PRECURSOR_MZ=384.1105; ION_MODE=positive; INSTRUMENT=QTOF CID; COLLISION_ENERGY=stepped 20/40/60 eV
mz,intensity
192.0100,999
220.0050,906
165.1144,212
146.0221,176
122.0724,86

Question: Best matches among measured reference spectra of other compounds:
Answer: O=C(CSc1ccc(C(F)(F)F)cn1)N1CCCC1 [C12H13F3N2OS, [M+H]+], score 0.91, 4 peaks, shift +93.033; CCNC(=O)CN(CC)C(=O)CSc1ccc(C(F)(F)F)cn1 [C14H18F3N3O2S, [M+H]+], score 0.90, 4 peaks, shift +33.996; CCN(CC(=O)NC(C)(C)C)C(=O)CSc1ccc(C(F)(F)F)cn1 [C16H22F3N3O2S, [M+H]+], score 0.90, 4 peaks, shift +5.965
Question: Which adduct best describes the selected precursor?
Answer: [M+H]+
Question: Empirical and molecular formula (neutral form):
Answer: C16H16F3N5OS
Question: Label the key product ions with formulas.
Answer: 220.0050 C8H5F3NOS+, 192.0100 C7H5F3NS+, 146.0221 C6H3F3N+
Question: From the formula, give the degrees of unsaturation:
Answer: 10
Question: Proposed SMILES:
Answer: O=C(CSc1ccc(C(F)(F)F)cn1)N1CCN(c2ncccn2)CC1
